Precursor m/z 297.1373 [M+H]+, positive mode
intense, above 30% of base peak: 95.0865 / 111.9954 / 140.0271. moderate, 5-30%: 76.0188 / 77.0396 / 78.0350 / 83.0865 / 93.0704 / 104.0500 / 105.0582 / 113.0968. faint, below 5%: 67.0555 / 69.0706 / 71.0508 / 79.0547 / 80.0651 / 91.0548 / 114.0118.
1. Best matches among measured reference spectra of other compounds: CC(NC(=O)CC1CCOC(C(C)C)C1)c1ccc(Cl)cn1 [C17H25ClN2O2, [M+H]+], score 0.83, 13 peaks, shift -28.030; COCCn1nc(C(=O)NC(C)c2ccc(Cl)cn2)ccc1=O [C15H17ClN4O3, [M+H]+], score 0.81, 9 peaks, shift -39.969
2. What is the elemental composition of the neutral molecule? C15H21ClN2O2
3. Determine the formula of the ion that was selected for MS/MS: C15H22ClN2O2+
4. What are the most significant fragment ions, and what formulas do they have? 140.0271 C7H7ClN+; 111.9954 C5H3ClN+; 95.0865 C7H11+
5. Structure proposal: CCC1(C(=O)NC(C)c2ccc(Cl)cn2)CCOCC1
6. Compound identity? N-[(1S)-1-(5-chloropyridin-2-yl)ethyl]-4-ethyloxane-4-carboxamide
7. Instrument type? Bruker timsTOF Pro 2
8. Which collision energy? 60 eV
9. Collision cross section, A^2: 166.7
